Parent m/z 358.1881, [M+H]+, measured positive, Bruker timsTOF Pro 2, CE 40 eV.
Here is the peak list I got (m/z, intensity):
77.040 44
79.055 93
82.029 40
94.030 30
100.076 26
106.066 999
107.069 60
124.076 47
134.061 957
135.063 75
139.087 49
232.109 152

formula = C18H23N5O3
smiles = Cc1noc(C2COCCN2C2CN(C(=O)c3cccn3C3CC3)C2)n1
